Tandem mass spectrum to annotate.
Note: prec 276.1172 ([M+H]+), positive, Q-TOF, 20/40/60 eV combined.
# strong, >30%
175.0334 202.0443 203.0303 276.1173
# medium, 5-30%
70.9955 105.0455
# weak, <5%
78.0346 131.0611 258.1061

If [M+H]+ is correct, the neutral compound is 276.1172 - 1.0073 = 275.1099 Da.
Formula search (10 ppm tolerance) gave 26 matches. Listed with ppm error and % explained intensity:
C8H16F3N3O4 +2.3 ppm, 91%
C14H17N3OS +2.5 ppm, 100%
C13H19ClFNO2 +4.0 ppm, 89%
C11H15F2N3O3 +6.5 ppm, 81%
C7H14FN9S +8.1 ppm, 81%
best_formula=C14H17N3OS ppm_error=+2.5 rdbe=8
Annotated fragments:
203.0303 C10H7N2OS+, loss of C4H11N
202.0443 C10H8N3S+, loss of C4H10O
175.0334 C9H7N2S+, loss of C5H11NO
Everything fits CC(C)CNC(=O)Cc1csc(-c2ccccn2)n1, a C14H17N3OS molecule.
